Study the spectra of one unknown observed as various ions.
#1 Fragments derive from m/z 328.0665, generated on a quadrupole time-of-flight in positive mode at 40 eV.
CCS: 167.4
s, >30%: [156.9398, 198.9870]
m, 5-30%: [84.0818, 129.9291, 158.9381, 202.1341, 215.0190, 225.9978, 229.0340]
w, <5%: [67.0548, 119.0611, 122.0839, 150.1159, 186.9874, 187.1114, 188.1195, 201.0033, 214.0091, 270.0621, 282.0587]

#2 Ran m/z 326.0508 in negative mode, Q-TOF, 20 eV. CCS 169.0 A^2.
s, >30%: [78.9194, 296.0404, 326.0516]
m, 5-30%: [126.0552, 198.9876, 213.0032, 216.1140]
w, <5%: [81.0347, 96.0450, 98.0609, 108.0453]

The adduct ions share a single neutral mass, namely 327.0592 from 328.0665 as [M+H]+, 327.0581 from 326.0508 as [M-H]-.
Molecular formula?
C13H18BrN3O2
What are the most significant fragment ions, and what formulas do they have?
from the [M-H]- precursor, 296.0404 C12H15BrN3O-, 216.1140 C12H14N3O-, 198.9876 C7H8BrN2-, 126.0552 C6H8NO2-, 78.9194 Br-
SMILES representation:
CC(C)c1ncc(Br)c(C(=O)NC2(CCO)CC2)n1
